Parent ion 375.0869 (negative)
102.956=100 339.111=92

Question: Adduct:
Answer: [M+Cl]-
Question: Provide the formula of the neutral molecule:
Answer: C17H16N4O4
Question: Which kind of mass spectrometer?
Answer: Orbitrap ID-X
Question: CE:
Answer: 20% (normalized)
